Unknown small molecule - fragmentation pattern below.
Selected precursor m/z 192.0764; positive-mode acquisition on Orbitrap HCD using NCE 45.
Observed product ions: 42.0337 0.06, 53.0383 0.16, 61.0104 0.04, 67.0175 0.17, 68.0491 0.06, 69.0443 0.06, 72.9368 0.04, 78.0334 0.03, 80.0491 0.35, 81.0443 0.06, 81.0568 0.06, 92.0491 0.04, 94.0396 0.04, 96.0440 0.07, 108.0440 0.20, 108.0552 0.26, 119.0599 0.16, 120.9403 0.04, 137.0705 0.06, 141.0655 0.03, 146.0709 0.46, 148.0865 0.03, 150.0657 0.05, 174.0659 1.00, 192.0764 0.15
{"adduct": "[M+H]+", "neutral_mass": "191.0695", "fragments": "174.0659 C9H8N3O+; 150.0657 C7H8N3O+; 148.0865 C8H10N3+; 146.0709 C8H8N3+", "neutral_losses": "H2O (water) to 174.0659, CO2 (carbon dioxide) to 148.0865, CH2O2 (formic acid (or H2O + CO)) to 146.0709", "formula": "C9H9N3O2", "smiles": "Cc1nc2ccnn2c(C)c1C(=O)O"}
